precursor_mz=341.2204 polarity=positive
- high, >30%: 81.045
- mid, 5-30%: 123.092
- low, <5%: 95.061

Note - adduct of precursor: [M+H]+
Candidate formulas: C17H24N8 (+2.1 ppm), C18H32ClF3 (-3.9 ppm), C14H28N8S (-7.8 ppm), C11H29ClN8O2 (+8.6 ppm), C18H29FN2O3 (-9.1 ppm); 25 CHNOPSFCl formulas within 10 ppm
Give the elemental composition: C17H24N8
For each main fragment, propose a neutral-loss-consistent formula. 123.092 C7H11N2+; 81.045 C4H5N2+
Structure, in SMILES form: CCCn1cc(CN2CCN(c3cncc4nc(C)nn34)CC2)cn1
Instrument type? Bruker timsTOF Pro 2
Collision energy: 60 eV
CCS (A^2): 184.5
